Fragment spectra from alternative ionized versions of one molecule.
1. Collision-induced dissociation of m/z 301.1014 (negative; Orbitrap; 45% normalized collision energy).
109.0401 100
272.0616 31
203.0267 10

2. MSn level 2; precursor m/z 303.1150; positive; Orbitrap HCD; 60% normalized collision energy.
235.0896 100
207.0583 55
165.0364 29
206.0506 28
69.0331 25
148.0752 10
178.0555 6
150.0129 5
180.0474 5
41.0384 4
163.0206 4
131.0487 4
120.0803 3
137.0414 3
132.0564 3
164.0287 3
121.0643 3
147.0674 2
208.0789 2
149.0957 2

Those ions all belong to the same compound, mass 302.1087 from 301.1014 as [M-H]-, 302.1077 from 303.1150 as [M+H]+.
FORMULA: C16H18N2O2S
FRAGMENTS: from the [M+H]+ precursor, 235.0896 C12H15N2OS+; 207.0583 C10H11N2OS+; 206.0506 C10H10N2OS+; 178.0555 C9H10N2S+; 69.0331 C4H5O+
SMILES: CCOc1ccc(-c2nc(NC(=O)C3CC3)sc2C)cc1
NAME: N-[4-(4-ethoxyphenyl)-5-methyl-1,3-thiazol-2-yl]cyclopropanecarboxamide
